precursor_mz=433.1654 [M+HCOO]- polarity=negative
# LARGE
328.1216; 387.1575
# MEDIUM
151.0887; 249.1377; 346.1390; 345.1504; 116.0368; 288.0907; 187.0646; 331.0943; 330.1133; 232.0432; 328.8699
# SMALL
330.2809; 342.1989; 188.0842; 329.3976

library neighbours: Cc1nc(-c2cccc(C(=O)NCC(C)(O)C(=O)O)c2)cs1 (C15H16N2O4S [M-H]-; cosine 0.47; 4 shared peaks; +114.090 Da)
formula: C20H25ClN4O2
groups: amide; benzene ring; pyrazole; aryl chloride
smiles: CC(=O)NCC1CCn2ncc(C(=O)N(C)C(C)c3cccc(Cl)c3)c2C1
instrument: Bruker timsTOF Pro 2
collision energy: 40 eV
ccs: 203.7
